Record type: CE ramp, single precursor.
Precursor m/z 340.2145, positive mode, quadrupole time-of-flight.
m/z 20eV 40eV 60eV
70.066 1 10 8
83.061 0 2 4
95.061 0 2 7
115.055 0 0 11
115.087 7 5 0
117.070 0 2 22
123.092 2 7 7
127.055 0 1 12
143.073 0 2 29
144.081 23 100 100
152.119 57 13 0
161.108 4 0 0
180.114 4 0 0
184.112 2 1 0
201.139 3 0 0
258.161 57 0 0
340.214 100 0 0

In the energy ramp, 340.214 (C19H26N5O+) starts as the base peak and 144.081 (C10H10N+) ends as it.
1. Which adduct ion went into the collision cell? [M+H]+
2. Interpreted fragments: 258.161 C15H20N3O+, 152.119 C8H14N3+, 144.081 C10H10N+, 143.073 C10H9N+, 127.055 C10H7+, 115.055 C9H7+, 70.066 C4H8N+
3. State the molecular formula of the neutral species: C19H25N5O
4. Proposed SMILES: Cc1cnn(CC(C)NCC(=O)NCCc2c[nH]c3ccccc23)c1
